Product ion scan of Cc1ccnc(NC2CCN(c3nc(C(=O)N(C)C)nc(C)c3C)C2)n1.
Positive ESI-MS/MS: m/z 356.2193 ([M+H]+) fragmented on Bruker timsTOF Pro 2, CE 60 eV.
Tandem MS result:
strong (>30%): 134.0723
medium (5-30%): 93.0455 122.0726 133.0749 145.0771 147.0836 162.1037 174.1032
weak (<5%): 105.0452 110.0718 117.0582 132.0731 146.0747 157.0767 163.1009 175.1005
Collision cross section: 185.3
